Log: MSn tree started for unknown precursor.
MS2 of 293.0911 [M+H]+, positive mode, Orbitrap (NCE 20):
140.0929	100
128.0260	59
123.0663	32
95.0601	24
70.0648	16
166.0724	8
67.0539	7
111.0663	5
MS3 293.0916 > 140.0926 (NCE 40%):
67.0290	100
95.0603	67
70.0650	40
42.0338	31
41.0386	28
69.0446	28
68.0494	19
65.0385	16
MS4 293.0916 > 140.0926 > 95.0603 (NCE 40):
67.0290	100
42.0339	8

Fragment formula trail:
C12H14ClN6O+ -(C7H4ClNO)-> C5H10N5+ -(H3N3)-> C5H7N2+
Formula	C12H13ClN6O
Smiles	O=C(Nc1cccc(Cl)c1)NC1(c2nn[nH]n2)CCC1
